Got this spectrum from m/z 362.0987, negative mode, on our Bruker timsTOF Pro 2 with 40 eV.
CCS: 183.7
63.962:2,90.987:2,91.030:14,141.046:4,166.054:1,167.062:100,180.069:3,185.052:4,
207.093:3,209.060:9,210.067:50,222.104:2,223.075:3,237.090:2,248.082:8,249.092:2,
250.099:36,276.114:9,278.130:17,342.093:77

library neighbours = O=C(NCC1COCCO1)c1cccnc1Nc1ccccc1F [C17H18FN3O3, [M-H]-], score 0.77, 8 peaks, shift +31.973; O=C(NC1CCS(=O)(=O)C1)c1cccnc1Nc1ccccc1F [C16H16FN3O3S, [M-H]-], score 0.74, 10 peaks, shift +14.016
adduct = [M-H]-
neutral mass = 363.1053
formula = C17H18FN3O3S
fragments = 342.093 C17H16N3O3S-; 278.130 C17H16N3O-; 276.114 C17H14N3O-; 250.099 C15H12N3O-; 248.082 C15H10N3O-; 210.067 C12H8N3O-; 167.062 C11H7N2-; 91.030 C5H3N2-
name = N-[(1,1-dioxo-1lambda6-thiolan-3-yl)methyl]-2-[(2-fluorophenyl)amino]pyridine-3-carboxamide
smiles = O=C(NCC1CCS(=O)(=O)C1)c1cccnc1Nc1ccccc1F
